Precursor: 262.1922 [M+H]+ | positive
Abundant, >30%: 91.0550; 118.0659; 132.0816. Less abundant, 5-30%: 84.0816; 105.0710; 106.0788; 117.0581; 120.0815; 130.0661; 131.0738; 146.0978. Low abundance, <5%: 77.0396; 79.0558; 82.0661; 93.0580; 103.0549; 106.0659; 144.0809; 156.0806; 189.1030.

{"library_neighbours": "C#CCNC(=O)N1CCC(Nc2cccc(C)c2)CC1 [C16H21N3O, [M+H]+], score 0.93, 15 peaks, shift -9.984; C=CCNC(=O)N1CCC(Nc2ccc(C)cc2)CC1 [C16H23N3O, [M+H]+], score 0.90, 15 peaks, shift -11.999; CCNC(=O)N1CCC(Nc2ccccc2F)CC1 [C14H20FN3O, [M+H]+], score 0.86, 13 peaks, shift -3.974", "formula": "C15H23N3O", "fragments": "132.0816 C9H10N+, 118.0659 C8H8N+, 91.0550 C7H7+", "diagnostic_ions": "84.0816 = tetrahydropyridinium (piperidine type)", "rdbe": "6", "smiles": "CCNC(=O)N1CCC(Nc2ccc(C)cc2)CC1", "instrument": "Bruker timsTOF Pro 2", "collision_energy": "60 eV", "ccs": "162.4"}
